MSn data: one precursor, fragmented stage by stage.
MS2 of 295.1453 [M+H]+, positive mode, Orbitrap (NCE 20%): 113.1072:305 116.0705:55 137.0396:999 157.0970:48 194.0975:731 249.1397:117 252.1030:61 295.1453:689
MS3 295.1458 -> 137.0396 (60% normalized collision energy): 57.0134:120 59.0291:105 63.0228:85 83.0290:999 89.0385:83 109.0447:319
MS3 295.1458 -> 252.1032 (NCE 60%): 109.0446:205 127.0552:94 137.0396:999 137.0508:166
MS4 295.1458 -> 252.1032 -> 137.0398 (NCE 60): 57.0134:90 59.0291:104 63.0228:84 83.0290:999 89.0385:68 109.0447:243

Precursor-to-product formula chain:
C15H20FN2O3+ -(C7H14N2O2)-> C8H6FO+
C15H20FN2O3+ -(C2H5N)-> C13H15FNO3+ -(C5H9NO2)-> C8H6FO+
Formula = C15H19FN2O3
Smiles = Cc1cc(C(=O)N2CCCN(CC(=O)O)CC2)ccc1F
